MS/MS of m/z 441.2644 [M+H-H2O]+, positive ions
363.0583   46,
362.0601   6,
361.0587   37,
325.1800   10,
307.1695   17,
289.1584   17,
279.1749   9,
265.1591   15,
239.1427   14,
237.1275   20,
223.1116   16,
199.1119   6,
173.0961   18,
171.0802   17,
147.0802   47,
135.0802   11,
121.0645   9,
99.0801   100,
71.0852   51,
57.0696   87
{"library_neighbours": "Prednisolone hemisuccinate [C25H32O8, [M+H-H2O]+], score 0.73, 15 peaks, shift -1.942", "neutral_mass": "458.2668", "candidate_formulas": "C18H32F2N10O2 (-0.2 ppm), C27H38O6 (+1.9 ppm), C15H33F3N10O3 (-2.7 ppm); 53 CHNOPSFCl formulas within 5 ppm", "formula": "C27H38O6", "fragments": "237.1275 C17H17O+; 147.0802 C10H11O+; 99.0801 C6H11O+; 71.0852 C5H11+; 57.0696 C4H9+", "diagnostic_ions": "57.0696 = butyl cation", "class": "Lipids and lipid-like molecules > Steroids and steroid derivatives > Pregnane steroids", "name": "prednisolone tebutate", "smiles": "CC(C)(C)CC(=O)OCC(=O)C1(O)CCC2C3CCC4=CC(=O)C=CC4(C)C3C(O)CC21C", "instrument": "Orbitrap ID-X", "collision_energy": "NCE 30"}
